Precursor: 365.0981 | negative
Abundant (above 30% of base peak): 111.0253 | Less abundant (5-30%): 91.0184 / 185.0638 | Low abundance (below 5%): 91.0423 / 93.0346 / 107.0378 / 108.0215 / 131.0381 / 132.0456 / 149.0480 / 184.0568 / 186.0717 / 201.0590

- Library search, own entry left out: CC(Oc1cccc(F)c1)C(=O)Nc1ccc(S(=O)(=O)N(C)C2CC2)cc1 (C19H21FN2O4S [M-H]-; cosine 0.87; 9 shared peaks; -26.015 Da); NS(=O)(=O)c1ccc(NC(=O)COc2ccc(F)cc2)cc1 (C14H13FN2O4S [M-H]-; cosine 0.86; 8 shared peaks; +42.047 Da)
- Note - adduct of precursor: [M-H]-
- Formula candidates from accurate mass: C17H19FN2O4S (+1.1 ppm), C12H17ClF6N4 (+2.1 ppm), C10H14ClF3N10 (+2.8 ppm), C15H16F2N6OS (-5.6 ppm); 129 CHNOPSFCl formulas within 10 ppm
- Assigned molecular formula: C17H19FN2O4S
- Main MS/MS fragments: 132.0456 C8H6NO-, 111.0253 C6H4FO-, 91.0184 C6H3O-
- Resolved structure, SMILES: CC(C)NS(=O)(=O)c1ccc(NC(=O)COc2cccc(F)c2)cc1
- Which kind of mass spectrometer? Bruker timsTOF Pro 2
- CE: 60 eV
- Collision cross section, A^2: 189.6
